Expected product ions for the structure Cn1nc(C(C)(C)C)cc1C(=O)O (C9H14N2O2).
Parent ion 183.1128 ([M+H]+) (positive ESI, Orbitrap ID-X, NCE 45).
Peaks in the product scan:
strong (>30%): 57.0696 [C4H9+]
medium (5-30%): 41.0384 [C3H5+] 83.0600 [C4H7N2+] 127.0500 [C5H7N2O2+] 153.0657 [C7H9N2O2+] 167.0815 [C8H11N2O2+] 168.0894 [C8H12N2O2+] 183.1129 [C9H15N2O2+]
weak (<5%): 42.0336 56.0492
